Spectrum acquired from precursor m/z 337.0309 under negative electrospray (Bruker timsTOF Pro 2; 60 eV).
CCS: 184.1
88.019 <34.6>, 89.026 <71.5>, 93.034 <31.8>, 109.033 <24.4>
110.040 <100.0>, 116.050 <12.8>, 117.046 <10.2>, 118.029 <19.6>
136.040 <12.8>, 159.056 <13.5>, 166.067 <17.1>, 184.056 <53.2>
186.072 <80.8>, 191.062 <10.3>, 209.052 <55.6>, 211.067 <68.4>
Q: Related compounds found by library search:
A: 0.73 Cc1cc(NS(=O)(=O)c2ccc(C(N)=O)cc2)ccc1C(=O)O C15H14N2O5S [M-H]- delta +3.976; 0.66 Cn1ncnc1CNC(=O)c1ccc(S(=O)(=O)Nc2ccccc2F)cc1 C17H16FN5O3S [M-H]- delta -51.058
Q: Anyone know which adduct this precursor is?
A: [M-H]-
Q: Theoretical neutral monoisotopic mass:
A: 338.0373
Q: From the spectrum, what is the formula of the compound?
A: C14H11FN2O5S
Q: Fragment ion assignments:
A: 110.040 C6H5FN-; 93.034 C6H5O-; 88.019 C6H2N-
Q: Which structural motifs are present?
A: carboxylic acid; amide; aniline nitrogen; sulfonamide; benzene ring; aryl fluoride
Q: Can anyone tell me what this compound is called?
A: 4-(4-carbamoylbenzenesulfonamido)-2-fluorobenzoic acid
Q: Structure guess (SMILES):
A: NC(=O)c1ccc(S(=O)(=O)Nc2ccc(C(=O)O)c(F)c2)cc1
